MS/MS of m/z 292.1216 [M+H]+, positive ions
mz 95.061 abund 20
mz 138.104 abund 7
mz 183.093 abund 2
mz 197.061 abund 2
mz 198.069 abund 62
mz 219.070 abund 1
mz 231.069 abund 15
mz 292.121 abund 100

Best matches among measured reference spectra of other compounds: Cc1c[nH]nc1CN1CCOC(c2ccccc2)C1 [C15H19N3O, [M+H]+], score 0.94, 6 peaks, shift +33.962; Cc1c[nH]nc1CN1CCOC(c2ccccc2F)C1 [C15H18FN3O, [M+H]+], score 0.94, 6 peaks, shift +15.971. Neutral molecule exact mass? 291.1138. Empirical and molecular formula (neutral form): C15H18ClN3O. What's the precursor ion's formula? C15H19ClN3O+. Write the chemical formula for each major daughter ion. 231.069 C13H12ClN2+, 198.069 C10H13ClNO+, 138.104 C7H12N3+, 95.061 C5H7N2+. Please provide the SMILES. Cc1c[nH]nc1CN1CCOC(c2ccccc2Cl)C1. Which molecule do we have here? 2-(2-chlorophenyl)-4-[(4-methyl-1H-pyrazol-3-yl)methyl]morpholine. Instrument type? Bruker timsTOF Pro 2. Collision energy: 20 eV. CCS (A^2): 166.9.
